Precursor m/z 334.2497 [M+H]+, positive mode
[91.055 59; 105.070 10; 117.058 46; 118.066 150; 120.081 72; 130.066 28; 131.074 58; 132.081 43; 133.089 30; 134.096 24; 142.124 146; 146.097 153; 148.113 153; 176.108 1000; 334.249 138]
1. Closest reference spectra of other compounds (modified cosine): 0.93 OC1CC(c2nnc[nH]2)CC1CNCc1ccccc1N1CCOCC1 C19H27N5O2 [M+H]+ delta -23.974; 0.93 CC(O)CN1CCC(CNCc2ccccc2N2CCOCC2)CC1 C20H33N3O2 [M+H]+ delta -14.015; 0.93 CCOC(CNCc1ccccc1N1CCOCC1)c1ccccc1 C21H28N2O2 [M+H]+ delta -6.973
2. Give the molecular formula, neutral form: C19H31N3O2
3. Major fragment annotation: 176.108 C11H14NO+, 148.113 C10H14N+, 146.097 C10H12N+, 142.124 C8H16NO+, 131.074 C9H9N+, 120.081 C8H10N+, 118.066 C8H8N+, 91.055 C7H7+
4. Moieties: alcohol; secondary amine; tertiary amine; aniline nitrogen; benzene ring; piperidine; morpholine
5. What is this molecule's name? 2-{4-[({[2-(morpholin-4-yl)phenyl]methyl}amino)methyl]piperidin-1-yl}ethan-1-ol
6. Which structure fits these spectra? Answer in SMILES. OCCN1CCC(CNCc2ccccc2N2CCOCC2)CC1
7. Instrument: Bruker timsTOF Pro 2
8. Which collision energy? stepped 20/40/60 eV
9. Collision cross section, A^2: 175.8
